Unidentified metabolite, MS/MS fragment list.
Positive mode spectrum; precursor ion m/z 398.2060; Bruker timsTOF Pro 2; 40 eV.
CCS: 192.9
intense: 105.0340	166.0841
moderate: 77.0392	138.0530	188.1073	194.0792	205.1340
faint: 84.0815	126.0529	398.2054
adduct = [M+H]+
formula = C20H26F3N3O2
groups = amide; tertiary amine; benzene ring; piperidine; trifluoromethyl
smiles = O=C(NC1CCN(C(=O)c2ccccc2)CC1)C1CCCN(CC(F)(F)F)C1
